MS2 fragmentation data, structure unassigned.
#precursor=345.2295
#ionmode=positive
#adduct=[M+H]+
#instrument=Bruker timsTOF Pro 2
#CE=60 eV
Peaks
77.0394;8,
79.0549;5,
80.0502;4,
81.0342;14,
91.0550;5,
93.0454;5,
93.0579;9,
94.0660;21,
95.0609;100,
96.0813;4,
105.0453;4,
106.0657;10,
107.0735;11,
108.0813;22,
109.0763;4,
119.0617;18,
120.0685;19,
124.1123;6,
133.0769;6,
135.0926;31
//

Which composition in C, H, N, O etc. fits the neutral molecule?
C19H28N4O2
Propose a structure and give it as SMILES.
CCN1CCCC(CN(C)C(=O)Cc2ccoc2)C1c1cnn(C)c1
